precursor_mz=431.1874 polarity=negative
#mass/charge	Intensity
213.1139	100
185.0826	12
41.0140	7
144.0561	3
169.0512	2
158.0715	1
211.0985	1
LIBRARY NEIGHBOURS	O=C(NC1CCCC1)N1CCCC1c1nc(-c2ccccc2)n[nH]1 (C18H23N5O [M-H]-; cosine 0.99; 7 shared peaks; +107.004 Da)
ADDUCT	[M-H]-
FORMULA	C20H28N6O3S
SMILES	CCS(=O)(=O)N1CCC(NC(=O)N2CCCC2c2nc(-c3ccccc3)n[nH]2)CC1
INSTRUMENT	Orbitrap ID-X
COLLISION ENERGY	60% (normalized)
